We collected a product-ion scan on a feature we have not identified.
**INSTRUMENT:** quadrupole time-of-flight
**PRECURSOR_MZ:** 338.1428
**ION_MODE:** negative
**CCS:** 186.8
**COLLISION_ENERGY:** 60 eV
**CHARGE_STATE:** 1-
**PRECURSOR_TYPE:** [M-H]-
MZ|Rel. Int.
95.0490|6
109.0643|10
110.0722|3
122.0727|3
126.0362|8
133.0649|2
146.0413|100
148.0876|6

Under [M-H]-, neutral M equals 338.1428 + 1.0073 = 339.1501 Da.
Taking C18H18FN5O from the 42 candidates at 10 ppm (+1.6 ppm error, RDBE 12).
How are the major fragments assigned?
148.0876 C8H10N3-, loss of C10H7FN2O
146.0413 C9H5FN-, loss of C9H12N4O
110.0722 C5H8N3-, loss of C13H9FN2O
Everything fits N-{2-ethyl-5H,6H,7H,8H-[1,2,4]triazolo[1,5-a]pyridin-6-yl}-6-fluoroquinoline-3-carboxamide, C18H18FN5O, SMILES CCc1nc2n(n1)CC(NC(=O)c1cnc3ccc(F)cc3c1)CC2.
